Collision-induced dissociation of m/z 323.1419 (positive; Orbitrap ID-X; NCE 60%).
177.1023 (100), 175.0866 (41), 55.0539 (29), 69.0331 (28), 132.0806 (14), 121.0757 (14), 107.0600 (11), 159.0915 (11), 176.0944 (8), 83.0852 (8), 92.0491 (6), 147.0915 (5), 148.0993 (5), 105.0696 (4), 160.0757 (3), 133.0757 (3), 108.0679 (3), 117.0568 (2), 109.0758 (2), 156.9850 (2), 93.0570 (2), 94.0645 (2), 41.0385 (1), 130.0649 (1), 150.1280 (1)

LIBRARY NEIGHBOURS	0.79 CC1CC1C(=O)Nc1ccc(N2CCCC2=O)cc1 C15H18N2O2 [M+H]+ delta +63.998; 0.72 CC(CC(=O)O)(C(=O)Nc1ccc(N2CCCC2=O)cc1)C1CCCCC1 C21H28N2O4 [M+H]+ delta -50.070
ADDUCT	[M+H]+
CANDIDATE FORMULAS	C16H22N2O3S (-1.5 ppm), C10H23N6O2PS (+1.7 ppm), C13H20F2N2O5 (+1.8 ppm), C8H21ClF2N6O3 (+4.5 ppm); 22 CHNOPSFCl formulas within 5 ppm
FORMULA	C16H22N2O3S
FRAGMENTS	177.1023 C10H13N2O+, 175.0866 C10H11N2O+, 159.0915 C10H11N2+, 132.0806 C9H10N+, 121.0757 C7H9N2+, 107.0600 C6H7N2+, 69.0331 C4H5O+, 55.0539 C4H7+
GROUPS	lactam; aniline nitrogen; sulfonamide; benzene ring
SMILES	O=C1CCCN1c1ccc(NS(=O)(=O)C2CCCCC2)cc1
